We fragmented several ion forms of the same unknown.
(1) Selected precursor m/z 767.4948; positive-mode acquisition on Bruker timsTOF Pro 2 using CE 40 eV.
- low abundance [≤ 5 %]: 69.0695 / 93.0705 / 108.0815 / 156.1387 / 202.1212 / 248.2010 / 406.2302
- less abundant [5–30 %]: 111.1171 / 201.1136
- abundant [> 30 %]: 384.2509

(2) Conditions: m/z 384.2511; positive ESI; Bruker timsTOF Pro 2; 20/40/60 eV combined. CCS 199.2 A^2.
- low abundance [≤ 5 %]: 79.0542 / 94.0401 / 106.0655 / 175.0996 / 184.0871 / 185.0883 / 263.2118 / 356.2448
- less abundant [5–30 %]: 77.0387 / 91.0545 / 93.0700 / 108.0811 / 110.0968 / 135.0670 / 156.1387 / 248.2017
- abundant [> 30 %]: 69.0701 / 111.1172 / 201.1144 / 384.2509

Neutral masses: 383.2438 from 767.4948 as [2M+H]+; 383.2438 from 384.2511 as [M+H]+.
Formula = C20H29N7O
Fragments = from the [M+H]+ precursor, 156.1387 C9H18NO+; 111.1172 C8H15+; 108.0811 C7H10N+; 77.0387 C6H5+; 69.0701 C5H9+
Smiles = CC1(C(=O)NC2CC3(C2)CC(Nc2ccc4nnnn4n2)C3)CCCCCC1
